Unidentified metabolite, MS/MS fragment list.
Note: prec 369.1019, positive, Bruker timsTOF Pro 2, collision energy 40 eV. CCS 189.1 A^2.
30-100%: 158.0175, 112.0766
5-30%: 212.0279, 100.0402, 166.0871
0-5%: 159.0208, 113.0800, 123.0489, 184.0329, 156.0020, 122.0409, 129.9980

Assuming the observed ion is [M+H]+, M is 369.1019 - 1.0073 = 368.0946 Da.
Accurate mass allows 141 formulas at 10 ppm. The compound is C17H18ClFN2O4 (+1.9 ppm, 9 rings plus double bonds).
Diagnostic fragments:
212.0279 C10H8ClFNO+, loss of C7H11NO3
158.0175 C7H6ClFN+, loss of C10H13NO4
112.0766 C6H10NO+, loss of C11H9ClFNO3
100.0402 C4H6NO2+, loss of C13H13ClFNO2
Proposed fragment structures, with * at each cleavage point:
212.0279 *C1CC(=O)N(c2ccc(Cl)c(F)c2)C1
158.0175 *CN(*)c1ccc(Cl)c(F)c1
Note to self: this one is O=C(O)CC1CC(NC(=O)C2CC(=O)N(c3ccc(Cl)c(F)c3)C2)C1, C17H18ClFN2O4.
Some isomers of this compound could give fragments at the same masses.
